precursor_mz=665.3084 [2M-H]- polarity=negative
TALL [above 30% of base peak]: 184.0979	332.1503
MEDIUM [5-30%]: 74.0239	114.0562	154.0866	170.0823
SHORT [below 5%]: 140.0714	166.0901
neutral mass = 333.1576
formula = C18H23NO5
fragments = 332.1503 C18H22NO5-; 184.0979 C9H14NO3-; 170.0823 C8H12NO3-
rdbe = 8
groups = carboxylic acid; amide; benzene ring; pyrrolidine
smiles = O=C(COCCc1ccccc1)N1CC2COCCC2(C(=O)O)C1
instrument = Bruker timsTOF Pro 2
collision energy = 60 eV
ccs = 266.3
